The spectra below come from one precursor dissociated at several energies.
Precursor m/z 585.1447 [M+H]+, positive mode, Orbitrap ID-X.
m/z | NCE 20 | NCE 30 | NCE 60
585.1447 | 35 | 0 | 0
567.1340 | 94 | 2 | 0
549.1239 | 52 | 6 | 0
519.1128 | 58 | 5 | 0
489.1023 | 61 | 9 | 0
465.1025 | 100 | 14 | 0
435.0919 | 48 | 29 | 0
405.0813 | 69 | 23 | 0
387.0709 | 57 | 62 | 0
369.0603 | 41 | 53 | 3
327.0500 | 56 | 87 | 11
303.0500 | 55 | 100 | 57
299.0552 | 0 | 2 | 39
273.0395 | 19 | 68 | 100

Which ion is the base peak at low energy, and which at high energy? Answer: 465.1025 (C21H21O12+) and 273.0395 (C14H9O6+), respectively.
Q: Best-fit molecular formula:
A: C25H28O16
Q: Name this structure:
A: Neomangiferin
Q: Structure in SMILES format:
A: C1(c2c(O)cc3oc4cc(O)c(OC5OC(CO)C(O)C(O)C5O)cc4c(=O)c3c2O)OC(CO)C(O)C(O)C1O
Q: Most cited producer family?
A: Gentianaceae
